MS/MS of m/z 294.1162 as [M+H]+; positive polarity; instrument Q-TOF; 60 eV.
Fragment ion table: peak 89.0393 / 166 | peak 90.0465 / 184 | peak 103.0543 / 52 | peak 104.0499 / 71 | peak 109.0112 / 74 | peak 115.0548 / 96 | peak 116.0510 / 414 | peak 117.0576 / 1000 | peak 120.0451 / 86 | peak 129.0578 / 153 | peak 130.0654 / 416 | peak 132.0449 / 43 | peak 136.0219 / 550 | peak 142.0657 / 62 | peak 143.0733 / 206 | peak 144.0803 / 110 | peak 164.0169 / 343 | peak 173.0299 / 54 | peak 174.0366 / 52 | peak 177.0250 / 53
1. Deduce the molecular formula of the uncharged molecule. C15H19NO3S
2. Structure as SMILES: O=S(=O)(C1CCOCC1)N1CC2(CC2)c2ccccc21
